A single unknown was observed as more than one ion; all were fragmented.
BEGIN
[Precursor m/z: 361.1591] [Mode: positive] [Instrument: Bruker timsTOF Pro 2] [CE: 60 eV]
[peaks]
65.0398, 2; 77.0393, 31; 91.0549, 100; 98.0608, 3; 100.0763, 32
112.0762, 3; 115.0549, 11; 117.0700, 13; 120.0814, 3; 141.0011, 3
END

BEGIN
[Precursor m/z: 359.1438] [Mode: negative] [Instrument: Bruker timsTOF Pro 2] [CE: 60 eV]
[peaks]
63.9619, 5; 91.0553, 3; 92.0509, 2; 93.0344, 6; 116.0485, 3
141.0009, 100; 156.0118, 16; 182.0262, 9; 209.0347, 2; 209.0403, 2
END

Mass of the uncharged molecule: 360.1518 from 361.1591 as [M+H]+, 360.1511 from 359.1438 as [M-H]-.
formula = C19H24N2O3S
fragments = from the [M+H]+ precursor, 117.0700 C9H9+, 115.0549 C9H7+, 100.0763 C5H10NO+, 91.0549 C7H7+, 77.0393 C6H5+
smiles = O=S(=O)(NC(Cc1ccccc1)CN1CCOCC1)c1ccccc1
